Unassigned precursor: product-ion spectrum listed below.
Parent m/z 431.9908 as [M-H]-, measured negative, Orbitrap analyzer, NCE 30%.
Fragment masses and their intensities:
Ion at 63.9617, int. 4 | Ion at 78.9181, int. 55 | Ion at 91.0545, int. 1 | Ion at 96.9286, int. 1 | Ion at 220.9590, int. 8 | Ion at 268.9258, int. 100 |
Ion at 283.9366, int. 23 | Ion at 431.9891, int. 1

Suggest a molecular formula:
C19H16BrNO4S
Structure, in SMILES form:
O=C(O)C(Cc1ccccc1)NS(=O)(=O)c1ccc(Br)c2ccccc12
